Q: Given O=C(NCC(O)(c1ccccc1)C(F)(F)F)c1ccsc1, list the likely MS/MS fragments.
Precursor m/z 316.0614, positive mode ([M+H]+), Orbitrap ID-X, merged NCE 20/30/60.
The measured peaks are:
79.0208,6  110.9895,100 [C5H3OS+]  188.0681,5 [C9H9F3N+]  298.0508,8 [C14H11F3NOS+]  316.0588,7 [C14H13F3NO2S+]
